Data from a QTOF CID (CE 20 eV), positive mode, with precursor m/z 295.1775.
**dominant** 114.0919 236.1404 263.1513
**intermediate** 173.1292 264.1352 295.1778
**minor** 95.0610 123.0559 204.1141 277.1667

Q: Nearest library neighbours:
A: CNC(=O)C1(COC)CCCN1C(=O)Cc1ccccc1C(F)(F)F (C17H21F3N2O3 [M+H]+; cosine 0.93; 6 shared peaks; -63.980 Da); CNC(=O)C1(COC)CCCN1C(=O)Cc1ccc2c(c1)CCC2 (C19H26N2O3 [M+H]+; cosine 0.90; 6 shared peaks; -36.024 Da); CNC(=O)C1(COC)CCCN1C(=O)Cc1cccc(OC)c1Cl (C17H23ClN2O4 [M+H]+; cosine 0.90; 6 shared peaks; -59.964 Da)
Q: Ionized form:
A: [M+H]+
Q: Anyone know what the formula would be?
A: C14H22N4O3
Q: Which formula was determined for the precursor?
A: C14H23N4O3+
Q: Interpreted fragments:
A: 263.1513 C13H19N4O2+; 236.1404 C12H18N3O2+; 114.0919 C6H12NO+
Q: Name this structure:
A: 2-(methoxymethyl)-N-methyl-1-[2-(5-methyl-1H-pyrazol-3-yl)acetyl]pyrrolidine-2-carboxamide
Q: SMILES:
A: CNC(=O)C1(COC)CCCN1C(=O)Cc1cc(C)[nH]n1
